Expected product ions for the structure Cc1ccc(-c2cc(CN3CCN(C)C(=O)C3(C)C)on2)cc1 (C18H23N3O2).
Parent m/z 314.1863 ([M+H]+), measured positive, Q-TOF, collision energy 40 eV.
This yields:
126.0918 / 100 (C7H12NO+)
127.1234 / 88 (C7H15N2+)
132.0812 / 74 (C9H10N+)
229.1341 / 73 (C14H17N2O+)
144.0816 / 55 (C10H10N+)
172.0762 / 31 (C11H10NO+)
172.1128 / 25
84.0813 / 25 (C5H10N+)
215.1185 / 25 (C13H15N2O+)
112.1001 / 19 (C6H12N2+)
91.0547 / 16 (C7H7+)
187.1239 / 12 (C12H15N2+)
158.0969 / 11
185.1089 / 9 (C12H13N2+)
160.1126 / 8
Collision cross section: 182.2
